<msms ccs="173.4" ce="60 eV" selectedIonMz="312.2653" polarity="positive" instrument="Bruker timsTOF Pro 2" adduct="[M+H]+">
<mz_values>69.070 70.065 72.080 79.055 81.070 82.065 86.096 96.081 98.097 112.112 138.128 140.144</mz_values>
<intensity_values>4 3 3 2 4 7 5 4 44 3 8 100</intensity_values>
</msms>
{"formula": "C17H33N3O2", "groups": "amide; tertiary amine; piperidine", "smiles": "C1CN(CCC)CCC1CNC(=O)CNC(=O)CC(C)(C)C", "name": "3,3-dimethyl-N-({[(1-propylpiperidin-4-yl)methyl]carbamoyl}methyl)butanamide"}
